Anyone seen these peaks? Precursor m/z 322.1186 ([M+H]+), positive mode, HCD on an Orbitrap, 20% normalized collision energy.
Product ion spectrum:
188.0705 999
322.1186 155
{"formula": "C18H15N3O3", "fragments": "188.0705 C11H10NO2+", "groups": "amide; benzene ring; furan; pyrazole", "smiles": "c12ccccc1cc(C(=O)NCCn1cc(-c3ccco3)cn1)o2"}
